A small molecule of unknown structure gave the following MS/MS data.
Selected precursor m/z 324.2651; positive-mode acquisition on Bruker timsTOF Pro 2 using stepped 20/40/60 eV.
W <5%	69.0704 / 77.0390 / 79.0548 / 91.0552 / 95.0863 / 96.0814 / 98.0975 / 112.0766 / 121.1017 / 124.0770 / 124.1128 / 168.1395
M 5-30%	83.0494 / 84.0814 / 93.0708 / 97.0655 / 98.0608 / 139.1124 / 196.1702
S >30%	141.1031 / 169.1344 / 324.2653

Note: [M+H]+ assumed; M = 324.2651 - 1.0073 = 323.2578 Da.
Accurate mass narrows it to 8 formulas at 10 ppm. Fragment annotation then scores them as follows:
C11H33N9S -0.4 ppm, 6%
C18H33N3O2 +1.7 ppm, 100%
C16H32F3N3 +9.3 ppm, 6%
C14H29N9 +10.0 ppm, 31%
Peak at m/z 169.1344: consistent with C9H17N2O+ from C18H33N3O2, impossible for C14H29N9.
The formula C18H33N3O2 best accounts for the observed fragments, at +1.7 ppm and RDBE 4.
With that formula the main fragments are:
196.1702 C12H22NO+, loss of C6H12N2O
169.1344 C9H17N2O+, loss of C9H17NO
141.1031 C7H13N2O+, loss of C11H21NO
139.1124 C9H15O+, loss of C9H19N3O
98.0608 C5H8NO+, loss of C13H26N2O
93.0708 C7H9+, loss of C11H25N3O2
84.0814 C5H10N+, loss of C13H24N2O2; tetrahydropyridinium (piperidine type)
Assign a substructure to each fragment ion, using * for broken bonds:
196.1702 *CCCNC1C2CCCOC2C1(C)C
169.1344 *CCCN1CCCC(C(N)=O)C1
141.1031 *CN1CCCC(C(N)=O)C1
139.1124 *C1C2CCCOC2C1(C)C
ID: CC1(C)C(NCCCN2CCCC(C(N)=O)C2)C2CCCOC21  FORMULA: C18H33N3O2
